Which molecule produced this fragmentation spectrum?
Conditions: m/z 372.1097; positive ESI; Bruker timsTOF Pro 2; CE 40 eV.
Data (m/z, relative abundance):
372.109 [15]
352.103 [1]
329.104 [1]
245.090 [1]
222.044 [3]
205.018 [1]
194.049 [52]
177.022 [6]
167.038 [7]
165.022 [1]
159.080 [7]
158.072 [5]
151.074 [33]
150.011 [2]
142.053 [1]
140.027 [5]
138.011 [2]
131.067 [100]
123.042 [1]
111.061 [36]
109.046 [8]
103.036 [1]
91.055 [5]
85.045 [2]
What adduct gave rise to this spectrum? [M+H]+
Monoisotopic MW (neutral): 371.1012
Annotated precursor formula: C17H18ClF3N3O+
Exercise: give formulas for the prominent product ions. 151.074 C7H10F3+, 131.067 C7H9F2+
Give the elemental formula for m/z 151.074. C7H10F3+
What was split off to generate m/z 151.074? C10H8ClN3O
Top-ranked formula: C17H17ClF3N3O
Degrees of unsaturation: 9
Anyone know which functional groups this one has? amide, benzene ring, pyrazole, trifluoromethyl, aryl chloride
Write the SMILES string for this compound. O=C(Nc1cnn(-c2ccccc2Cl)c1)C1CCC(C(F)(F)F)CC1
